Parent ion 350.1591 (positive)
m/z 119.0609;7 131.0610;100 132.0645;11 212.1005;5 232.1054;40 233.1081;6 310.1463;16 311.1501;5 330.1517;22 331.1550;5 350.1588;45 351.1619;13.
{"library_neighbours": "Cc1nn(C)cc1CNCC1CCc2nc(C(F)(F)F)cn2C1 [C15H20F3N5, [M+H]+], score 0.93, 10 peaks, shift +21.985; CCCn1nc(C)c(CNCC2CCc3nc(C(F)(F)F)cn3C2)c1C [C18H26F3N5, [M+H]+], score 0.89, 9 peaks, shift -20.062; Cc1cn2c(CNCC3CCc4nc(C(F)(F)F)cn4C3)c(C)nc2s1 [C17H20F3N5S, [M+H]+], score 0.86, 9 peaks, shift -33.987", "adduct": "[M+H]+", "formula": "C17H18F3N5", "smiles": "FC(F)(F)c1cn2c(n1)CCC(CNCc1cnn3ccccc13)C2", "instrument": "Bruker timsTOF Pro 2", "collision_energy": "20 eV", "ccs": "168.9"}
